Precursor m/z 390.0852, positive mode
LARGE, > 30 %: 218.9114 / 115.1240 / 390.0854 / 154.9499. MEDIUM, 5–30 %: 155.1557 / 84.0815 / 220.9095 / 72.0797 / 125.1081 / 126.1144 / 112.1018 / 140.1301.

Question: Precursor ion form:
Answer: [M+H]+
Question: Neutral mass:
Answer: 389.0773
Question: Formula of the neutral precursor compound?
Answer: C15H24BrN3O2S
Question: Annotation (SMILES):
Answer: S(=O)(=O)(NCC(C)N1CCN(CC)CC1)c1ccc(Br)cc1
Question: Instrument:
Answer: Bruker timsTOF Pro 2
Question: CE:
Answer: 40 eV
Question: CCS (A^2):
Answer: 179.7
